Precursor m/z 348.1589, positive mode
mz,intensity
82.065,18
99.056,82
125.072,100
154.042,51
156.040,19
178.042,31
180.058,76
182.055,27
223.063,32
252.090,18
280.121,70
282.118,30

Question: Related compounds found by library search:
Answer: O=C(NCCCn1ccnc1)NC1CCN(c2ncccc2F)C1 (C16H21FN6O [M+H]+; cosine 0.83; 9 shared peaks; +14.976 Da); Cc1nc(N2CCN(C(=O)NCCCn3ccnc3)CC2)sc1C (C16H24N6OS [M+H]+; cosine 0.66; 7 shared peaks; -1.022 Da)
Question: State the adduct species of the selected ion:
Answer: [M+H]+
Question: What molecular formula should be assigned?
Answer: C17H22ClN5O
Question: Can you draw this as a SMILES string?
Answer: O=C(NCCCn1ccnc1)NC1CCN(c2cccc(Cl)c2)C1
Question: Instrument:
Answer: Bruker timsTOF Pro 2
Question: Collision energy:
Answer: 40 eV
Question: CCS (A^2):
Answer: 174.4
